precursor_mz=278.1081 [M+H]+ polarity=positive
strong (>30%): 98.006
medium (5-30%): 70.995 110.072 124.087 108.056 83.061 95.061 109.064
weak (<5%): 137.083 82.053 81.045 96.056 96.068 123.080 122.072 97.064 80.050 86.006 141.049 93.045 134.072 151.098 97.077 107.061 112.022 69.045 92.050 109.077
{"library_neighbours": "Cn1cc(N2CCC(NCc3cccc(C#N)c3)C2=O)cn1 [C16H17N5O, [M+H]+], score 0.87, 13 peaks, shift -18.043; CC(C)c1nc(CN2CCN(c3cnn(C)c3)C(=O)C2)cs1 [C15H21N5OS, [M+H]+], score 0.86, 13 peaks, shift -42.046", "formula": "C12H15N5OS", "precursor_ion": "C12H16N5OS+", "smiles": "Cn1cc(N2CCN(Cc3cscn3)CC2=O)cn1", "instrument": "Bruker timsTOF Pro 2", "collision_energy": "60 eV", "ccs": "167.1"}
